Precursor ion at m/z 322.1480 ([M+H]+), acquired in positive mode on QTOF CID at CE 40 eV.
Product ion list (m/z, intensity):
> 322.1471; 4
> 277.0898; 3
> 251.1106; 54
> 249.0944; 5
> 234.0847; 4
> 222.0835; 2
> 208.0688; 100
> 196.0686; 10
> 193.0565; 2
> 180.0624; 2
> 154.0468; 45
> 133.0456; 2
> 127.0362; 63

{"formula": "C15H17F2N5O", "fragments": "251.1106 C12H13F2N4+; 249.0944 C12H11F2N4+; 208.0688 C10H8F2N3+; 196.0686 C9H8F2N3+; 127.0362 C7H5F2+", "groups": "urea, benzene ring, aryl fluoride", "smiles": "CCNC(=O)N1CCn2c(Cc3c(F)cccc3F)nnc2C1"}
